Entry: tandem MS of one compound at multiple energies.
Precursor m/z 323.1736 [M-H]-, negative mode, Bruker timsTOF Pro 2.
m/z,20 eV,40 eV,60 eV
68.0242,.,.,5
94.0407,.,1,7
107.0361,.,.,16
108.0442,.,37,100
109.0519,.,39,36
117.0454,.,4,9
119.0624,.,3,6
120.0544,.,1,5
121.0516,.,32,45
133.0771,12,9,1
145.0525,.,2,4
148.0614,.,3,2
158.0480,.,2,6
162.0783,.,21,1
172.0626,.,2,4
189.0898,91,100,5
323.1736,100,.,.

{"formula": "C16H20N8", "name": "1-{6-[2-(1H-imidazol-2-yl)piperidin-1-yl]pyrimidin-4-yl}-3-methyl-1H-pyrazol-5-amine", "smiles": "Cc1cc(N)n(-c2cc(N3CCCCC3c3ncc[nH]3)ncn2)n1"}
